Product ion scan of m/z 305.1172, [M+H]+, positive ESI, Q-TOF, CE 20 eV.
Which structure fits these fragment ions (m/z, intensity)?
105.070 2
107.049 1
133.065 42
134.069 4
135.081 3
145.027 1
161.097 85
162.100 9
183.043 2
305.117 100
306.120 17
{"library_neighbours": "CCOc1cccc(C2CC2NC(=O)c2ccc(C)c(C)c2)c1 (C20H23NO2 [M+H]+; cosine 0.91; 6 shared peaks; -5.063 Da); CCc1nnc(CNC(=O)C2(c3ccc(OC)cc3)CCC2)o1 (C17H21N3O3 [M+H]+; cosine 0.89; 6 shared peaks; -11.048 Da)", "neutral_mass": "304.1091", "candidate_formulas": "C11H18FN4O3P (-0.4 ppm), C15H17ClN4O (+2.7 ppm), C9H18F2N2O7 (+5.6 ppm), C13H21FN2OS2 (+6.5 ppm), C13H21O6P (+7.7 ppm); 51 CHNOPSFCl formulas within 10 ppm", "formula": "C15H17ClN4O", "fragments": "161.097 C11H13O+, 133.065 C9H9O+", "smiles": "CCOc1ccc(C2CC2Nc2ncnc(N)c2Cl)cc1", "name": "5-chloro-N4-[(1R,2S)-2-(4-ethoxyphenyl)cyclopropyl]pyrimidine-4,6-diamine"}
